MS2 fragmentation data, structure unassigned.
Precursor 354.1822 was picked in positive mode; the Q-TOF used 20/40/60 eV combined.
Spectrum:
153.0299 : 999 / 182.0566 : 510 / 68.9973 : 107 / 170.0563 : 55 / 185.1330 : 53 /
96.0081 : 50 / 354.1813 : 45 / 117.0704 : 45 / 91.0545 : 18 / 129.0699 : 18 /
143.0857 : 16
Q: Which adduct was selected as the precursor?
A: [M+H]+
Q: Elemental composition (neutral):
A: C20H23N3O3
Q: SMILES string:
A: Cn1c(=O)[nH]cc(C(=O)N2CC3(CCCCC3)C2c2ccccc2)c1=O
